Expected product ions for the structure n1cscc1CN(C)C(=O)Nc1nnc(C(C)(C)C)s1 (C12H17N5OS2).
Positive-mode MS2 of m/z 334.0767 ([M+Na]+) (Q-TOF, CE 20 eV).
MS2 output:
m/z, rel_int, Ion
151.030, 1000, C5H8N2NaS+
153.026, 59, 
206.036, 345, C7H9N3NaOS+
208.031, 29, 
334.075, 171, C12H17N5NaOS2+
